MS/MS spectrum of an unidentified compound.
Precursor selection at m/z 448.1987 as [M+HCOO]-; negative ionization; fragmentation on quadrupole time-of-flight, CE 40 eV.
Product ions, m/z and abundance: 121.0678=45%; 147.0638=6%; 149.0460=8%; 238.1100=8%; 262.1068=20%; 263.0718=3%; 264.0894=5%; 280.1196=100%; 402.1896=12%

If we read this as [M+HCOO]-, the neutral should be 448.1987 - 44.9982 = 403.2005 Da.
81 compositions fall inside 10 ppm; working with C23H25N5O2 (-0.8 ppm; RDBE 14).
Sub-formulas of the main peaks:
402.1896 C23H24N5O2-, loss of formic acid from the adduct (CH2O2)
280.1196 C15H14N5O-, loss of C9H12O3
238.1100 C13H12N5-, loss of C11H14O4
121.0678 C8H9O-, loss of C16H17N5O3
Annotated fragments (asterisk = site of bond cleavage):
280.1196 *CC(O)Cn1cnc2c(NCc3ccccc3)ncnc21
238.1100 *Cn1cnc2c(NCc3ccccc3)ncnc21
121.0678 *Oc1cc(C)ccc1C
Hit: 1-[6-(benzylamino)-9H-purin-9-yl]-3-(2,5-dimethylphenoxy)propan-2-ol, C23H25N5O2, Cc1ccc(C)c(OCC(O)Cn2cnc3c(NCc4ccccc4)ncnc32)c1
